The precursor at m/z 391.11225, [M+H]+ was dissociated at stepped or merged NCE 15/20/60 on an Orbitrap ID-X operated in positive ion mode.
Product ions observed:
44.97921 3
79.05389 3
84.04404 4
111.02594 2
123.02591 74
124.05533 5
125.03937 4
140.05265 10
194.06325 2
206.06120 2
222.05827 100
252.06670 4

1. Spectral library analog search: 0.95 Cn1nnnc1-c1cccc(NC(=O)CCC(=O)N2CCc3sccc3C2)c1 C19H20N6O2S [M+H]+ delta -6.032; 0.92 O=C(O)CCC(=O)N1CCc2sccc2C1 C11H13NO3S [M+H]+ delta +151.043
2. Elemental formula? C19H19FN2O4S
3. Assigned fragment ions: 222.05827 C11H12NO2S+, 140.05265 C7H10NS+, 124.05533 C7H7FN+, 123.02591 C7H7S+, 84.04404 C4H6NO+
4. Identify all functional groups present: carboxylic acid, amide, benzene ring, thiophene, aryl fluoride
5. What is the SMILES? O=C(CCC(=O)N1CCc2sccc2C1)NC(C(=O)O)c1ccccc1F
